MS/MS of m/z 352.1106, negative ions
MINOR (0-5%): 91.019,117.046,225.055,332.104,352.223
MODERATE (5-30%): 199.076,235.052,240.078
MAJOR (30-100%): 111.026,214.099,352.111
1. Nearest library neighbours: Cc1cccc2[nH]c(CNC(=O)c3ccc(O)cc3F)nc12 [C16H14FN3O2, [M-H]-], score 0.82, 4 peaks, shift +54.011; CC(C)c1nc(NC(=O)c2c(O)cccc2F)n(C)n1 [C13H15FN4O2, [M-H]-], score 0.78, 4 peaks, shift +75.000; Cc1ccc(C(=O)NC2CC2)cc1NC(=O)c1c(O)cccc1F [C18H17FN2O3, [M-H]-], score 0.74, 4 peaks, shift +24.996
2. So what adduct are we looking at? [M-H]-
3. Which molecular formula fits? C19H16FN3O3
4. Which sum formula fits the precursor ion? C19H15FN3O3-
5. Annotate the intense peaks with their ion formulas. 240.078 C13H10N3O2-, 214.099 C12H12N3O-, 111.026 C6H4FO-, 91.019 C6H3O-
6. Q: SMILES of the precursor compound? CCc1cc(=O)[nH]c(-c2cccc(NC(=O)c3ccc(O)cc3F)c2)n1
7. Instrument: Bruker timsTOF Pro 2
8. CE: 20/40/60 eV combined
9. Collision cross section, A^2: 178.3
